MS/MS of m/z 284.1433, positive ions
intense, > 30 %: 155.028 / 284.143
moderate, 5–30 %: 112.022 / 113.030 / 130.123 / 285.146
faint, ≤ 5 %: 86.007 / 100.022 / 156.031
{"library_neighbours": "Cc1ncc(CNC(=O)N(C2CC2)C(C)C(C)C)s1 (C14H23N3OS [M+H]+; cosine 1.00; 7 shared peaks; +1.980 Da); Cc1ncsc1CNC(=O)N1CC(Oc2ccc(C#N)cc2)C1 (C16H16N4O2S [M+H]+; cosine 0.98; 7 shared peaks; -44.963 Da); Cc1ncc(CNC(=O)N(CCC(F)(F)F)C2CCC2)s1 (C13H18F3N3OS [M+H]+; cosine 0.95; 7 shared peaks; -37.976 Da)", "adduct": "[M+H]+", "neutral_mass": "283.1354", "candidate_formulas": "C21H17N (-0.3 ppm), C13H21N3O2S (+2.0 ppm), C12H23ClFNO3 (+3.4 ppm), C8H22ClN7S (+5.1 ppm), C9H21N3O7 (-6.8 ppm); 20 CHNOPSFCl formulas within 10 ppm", "formula": "C13H21N3O2S", "smiles": "CCC1(C)CN(C(=O)NCc2scnc2C)CCO1", "instrument": "Bruker timsTOF Pro 2", "collision_energy": "20/40/60 eV combined", "ccs": "171.5"}
